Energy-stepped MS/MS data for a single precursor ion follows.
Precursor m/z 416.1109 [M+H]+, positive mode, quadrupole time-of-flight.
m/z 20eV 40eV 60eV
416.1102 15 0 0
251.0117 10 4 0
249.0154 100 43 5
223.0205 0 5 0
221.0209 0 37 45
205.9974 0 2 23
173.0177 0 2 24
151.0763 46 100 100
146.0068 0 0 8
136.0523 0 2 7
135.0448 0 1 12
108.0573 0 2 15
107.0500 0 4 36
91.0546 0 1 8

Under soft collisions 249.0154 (C11H9N2OS2+) leads; under hard collisions 151.0763 (C9H11O2+) leads.
Question: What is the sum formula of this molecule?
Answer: C20H21N3O3S2
Question: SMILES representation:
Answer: COc1ccc(CNC(=O)CSc2ncnc3sc4c(c23)CCC4)cc1OC
